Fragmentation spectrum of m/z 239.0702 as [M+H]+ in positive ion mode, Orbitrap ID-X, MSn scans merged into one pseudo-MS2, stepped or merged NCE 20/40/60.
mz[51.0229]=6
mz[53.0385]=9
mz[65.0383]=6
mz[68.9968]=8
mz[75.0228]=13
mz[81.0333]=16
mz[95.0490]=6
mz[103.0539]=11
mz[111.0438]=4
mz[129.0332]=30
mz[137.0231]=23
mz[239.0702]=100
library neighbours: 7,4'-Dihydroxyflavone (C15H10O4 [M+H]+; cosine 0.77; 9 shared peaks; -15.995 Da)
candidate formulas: C15H10O3 (-0.3 ppm), C7H12ClFN4O2 (-1.5 ppm), C9H11N4O2P (+4.0 ppm), C10H13F3OS (-4.2 ppm); 12 CHNOPSFCl formulas within 5 ppm
formula: C15H10O3
fragments: 129.0332 C9H5O+, 103.0539 C8H7+, 75.0228 C6H3+
smiles: O=c1cc(-c2ccccc2)oc2cc(O)ccc12
name: 7-Hydroxyflavone
